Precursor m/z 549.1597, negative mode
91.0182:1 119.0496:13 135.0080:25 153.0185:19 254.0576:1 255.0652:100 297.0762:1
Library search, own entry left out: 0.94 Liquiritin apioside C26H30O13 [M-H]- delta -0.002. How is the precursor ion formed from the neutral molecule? [M-H]-. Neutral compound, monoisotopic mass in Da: 550.1686. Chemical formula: C26H30O13. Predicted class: Phenylpropanoids and polyketides / Flavonoids. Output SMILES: O=C(C=Cc1ccc(OC2OC(CO)C(O)C(O)C2OC2OCC(O)(CO)C2O)cc1)c1ccc(O)cc1O. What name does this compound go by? Isoliquiritin apioside. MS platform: Orbitrap ID-X. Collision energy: 45% (normalized).
